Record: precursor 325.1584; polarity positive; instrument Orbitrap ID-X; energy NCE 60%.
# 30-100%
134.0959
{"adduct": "[M+H]+", "neutral_mass": "324.1508", "formula": "C16H24N2O3S", "smiles": "Cc1cccc(N(CC(=O)NC2CCCC2)S(C)(=O)=O)c1C", "name": "N-cyclopentyl-2-[2,3-dimethyl(methylsulfonyl)anilino]acetamide"}
